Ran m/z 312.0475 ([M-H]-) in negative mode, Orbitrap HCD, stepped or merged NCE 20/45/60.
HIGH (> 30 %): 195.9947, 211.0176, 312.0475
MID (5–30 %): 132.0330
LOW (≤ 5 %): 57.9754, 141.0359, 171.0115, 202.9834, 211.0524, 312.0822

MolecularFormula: C12H15N3O3S2. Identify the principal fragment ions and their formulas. 171.0115 C7H7O3S-. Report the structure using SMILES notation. COc1ccc(S(=O)(=O)Nc2nnc(C(C)C)s2)cc1.
